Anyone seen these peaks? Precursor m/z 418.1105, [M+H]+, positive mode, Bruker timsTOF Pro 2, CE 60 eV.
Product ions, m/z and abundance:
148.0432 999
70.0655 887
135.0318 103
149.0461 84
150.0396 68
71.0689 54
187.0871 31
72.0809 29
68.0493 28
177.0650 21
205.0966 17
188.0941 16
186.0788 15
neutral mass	417.1028
precursor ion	C16H24N3O6S2+
fragments	187.0871 C11H11N2O+; 148.0432 C5H10NO2S+; 135.0318 C7H5NO2+; 70.0655 C4H8N+
diagnostic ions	70.0655 = pyrrolinium (proline/pyrrolidine immonium)
formula	C16H23N3O6S2
rdbe	7
groups	amide, phenol, sulfonamide, benzene ring, pyrrolidine
smiles	CS(=O)(=O)N1CCCC1C(=O)Nc1cc(S(=O)(=O)N2CCCC2)ccc1O
